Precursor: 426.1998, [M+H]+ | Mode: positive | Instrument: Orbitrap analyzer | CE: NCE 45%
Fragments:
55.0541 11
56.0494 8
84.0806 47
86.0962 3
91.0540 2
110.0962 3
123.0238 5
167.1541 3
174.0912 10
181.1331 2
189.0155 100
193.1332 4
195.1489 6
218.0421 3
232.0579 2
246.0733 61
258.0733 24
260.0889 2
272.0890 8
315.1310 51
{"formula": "C21H26F3N3O3", "name": "1-(CYCLOPROPYLMETHYL)-3-{4-[2-(TRIFLUOROMETHOXY)BENZOYL]-1,4-DIAZEPAN-1-YL}PYRROLIDIN-2-ONE", "smiles": "O=C(c1ccccc1OC(F)(F)F)N1CCCN(C2CCN(CC3CC3)C2=O)CC1"}
